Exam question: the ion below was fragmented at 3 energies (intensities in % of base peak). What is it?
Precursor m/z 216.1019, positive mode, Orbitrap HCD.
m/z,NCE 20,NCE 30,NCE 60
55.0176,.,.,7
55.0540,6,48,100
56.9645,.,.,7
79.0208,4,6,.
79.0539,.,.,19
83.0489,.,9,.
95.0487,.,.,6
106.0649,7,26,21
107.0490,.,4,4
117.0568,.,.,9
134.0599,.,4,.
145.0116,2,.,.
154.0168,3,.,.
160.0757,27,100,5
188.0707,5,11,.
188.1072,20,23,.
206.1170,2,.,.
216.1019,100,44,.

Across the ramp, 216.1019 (C13H14NO2+) is the base peak at the low end and 55.0540 (C4H7+) at the high end.
1. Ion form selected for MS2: [M+H-H2O]+
2. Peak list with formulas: 188.1072 C12H14NO+; 188.0707 C11H10NO2+; 160.0757 C10H10NO+; 106.0649 C7H8N+; 79.0539 C6H7+; 55.0540 C4H7+
3. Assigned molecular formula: C13H15NO3
4. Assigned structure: OC(=O)c1cc(NC(=O)C2CCC2)ccc1C
5. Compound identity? 5-(Cyclobutanecarboxamido)-2-methylbenzoic acid
